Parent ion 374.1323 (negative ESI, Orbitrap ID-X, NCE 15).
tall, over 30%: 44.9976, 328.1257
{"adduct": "[M+HCOO]-", "candidate_formulas": "C18H17F2N3O (+0.4 ppm), C11H24ClN3O6 (-3.8 ppm), C14H24N3O2PS (+4.3 ppm); 24 CHNOPSFCl formulas within 5 ppm", "formula": "C18H17F2N3O", "neutral_losses": "CH2O2 (formic acid from the adduct) to 328.1257", "groups": "amide, benzene ring, pyrazole, aryl fluoride", "smiles": "CC(C)n1nc(CNC(=O)c2ccc(F)c(F)c2)c2ccccc21", "name": "3,4-DIFLUORO-N-{[1-(PROPAN-2-YL)-1H-INDAZOL-3-YL]METHYL}BENZAMIDE"}
